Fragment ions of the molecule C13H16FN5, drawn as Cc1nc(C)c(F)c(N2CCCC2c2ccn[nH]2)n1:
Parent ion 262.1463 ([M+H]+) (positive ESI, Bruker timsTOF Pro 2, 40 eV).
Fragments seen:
[77.0394] 7 / [80.0501] 8 / [81.0452] 27 / [81.0572] 5 / [93.0448] 2 / [93.0577] 3 / [94.0658] 36 / [101.0516] 6 / [104.0501] 5 / [106.0531] 4 / [113.0516] 2 / [119.0611] 10 / [121.0769] 94 / [125.0518] 10 / [126.0596] 30 / [142.0785] 100 / [154.0786] 36 / [214.1087] 2 / [242.1408] 5 / [262.1469] 9
